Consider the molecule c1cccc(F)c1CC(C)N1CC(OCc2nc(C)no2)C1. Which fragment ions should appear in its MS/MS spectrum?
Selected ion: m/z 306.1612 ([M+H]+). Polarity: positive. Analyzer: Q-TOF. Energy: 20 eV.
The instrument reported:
strong (>30%): 306.162 [C16H21FN3O2+] 192.119 [C12H15FN+] 109.045 [C7H6F+] 166.103 [C10H13FN+] 137.076 [C9H10F+]
medium (5-30%): 235.125 237.140 101.071 [C4H9N2O+] 194.135 [C12H17FN+] 97.077 [C5H9N2+] 250.171 [C14H21FN3+]
weak (<5%): 182.098
Collision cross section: 170.9
